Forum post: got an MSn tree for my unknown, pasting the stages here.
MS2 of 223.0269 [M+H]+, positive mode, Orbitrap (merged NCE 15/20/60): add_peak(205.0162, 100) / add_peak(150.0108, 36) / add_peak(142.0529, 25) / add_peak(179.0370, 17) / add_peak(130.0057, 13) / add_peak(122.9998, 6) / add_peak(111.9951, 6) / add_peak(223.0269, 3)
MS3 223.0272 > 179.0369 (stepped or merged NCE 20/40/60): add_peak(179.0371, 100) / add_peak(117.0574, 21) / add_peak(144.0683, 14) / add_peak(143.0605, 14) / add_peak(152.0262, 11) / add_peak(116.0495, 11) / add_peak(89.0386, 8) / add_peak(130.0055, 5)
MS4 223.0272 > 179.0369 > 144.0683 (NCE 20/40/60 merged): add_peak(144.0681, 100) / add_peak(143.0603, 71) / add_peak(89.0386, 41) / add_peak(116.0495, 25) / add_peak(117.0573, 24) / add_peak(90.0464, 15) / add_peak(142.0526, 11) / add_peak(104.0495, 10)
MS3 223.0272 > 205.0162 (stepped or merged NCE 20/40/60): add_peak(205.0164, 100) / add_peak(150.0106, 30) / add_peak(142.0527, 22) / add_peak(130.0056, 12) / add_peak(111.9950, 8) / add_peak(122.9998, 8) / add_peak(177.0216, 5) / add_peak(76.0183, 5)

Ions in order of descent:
C10H8ClN2O2+ -(CO2)-> C9H8ClN2+ -(Cl)-> C9H8N2+
C10H8ClN2O2+ -(H2O)-> C10H6ClN2O+
Q: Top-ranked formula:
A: C10H7ClN2O2
Q: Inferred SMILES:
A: O=C(O)c1cccn1-c1ncccc1Cl
